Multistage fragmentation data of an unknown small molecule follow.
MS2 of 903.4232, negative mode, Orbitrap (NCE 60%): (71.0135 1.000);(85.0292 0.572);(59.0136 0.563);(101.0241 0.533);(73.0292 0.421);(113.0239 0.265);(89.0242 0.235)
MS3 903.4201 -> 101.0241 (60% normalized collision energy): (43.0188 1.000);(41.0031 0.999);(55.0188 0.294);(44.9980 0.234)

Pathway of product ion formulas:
C43H67O20- -(C39H62O17)-> C4H5O3-
What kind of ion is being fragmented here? [M+HCOO]-. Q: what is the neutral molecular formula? C42H66O18. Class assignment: Lipids and lipid-like molecules > Steroids and steroid derivatives > Steroid lactones. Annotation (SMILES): COC1C(O)C(OC2CCC3(C)C(CCC4C3CCC3(C)C(C5=CC(=O)OC5)CCC43O)C2)OC(C)C1OC1OC(COC2OC(CO)C(O)C(O)C2O)C(O)C(O)C1O. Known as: Thevetin B. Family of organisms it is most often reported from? Apocynaceae.
